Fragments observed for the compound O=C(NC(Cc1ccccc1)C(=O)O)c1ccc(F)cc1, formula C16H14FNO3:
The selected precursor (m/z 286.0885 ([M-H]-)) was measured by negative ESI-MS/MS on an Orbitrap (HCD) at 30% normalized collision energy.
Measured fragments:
41.9979	368
91.0544	527
95.0293	238
138.0349	999
147.0439	105
150.0347	202
242.0968	438
